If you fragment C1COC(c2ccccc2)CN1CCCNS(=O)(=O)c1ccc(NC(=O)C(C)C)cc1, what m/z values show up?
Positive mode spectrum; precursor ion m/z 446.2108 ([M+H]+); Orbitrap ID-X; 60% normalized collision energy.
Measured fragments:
105.0696|0.201(C8H9+) 108.0442|0.046 132.0807|0.027(C9H10N+) 143.0728|0.025(C10H9N+) 156.0113|0.072(C6H6NO2S+) 162.0914|0.060(C10H12NO+) 178.0418|1.000 178.1229|0.024(C11H16NO+)
226.0538|0.064(C10H12NO3S+)
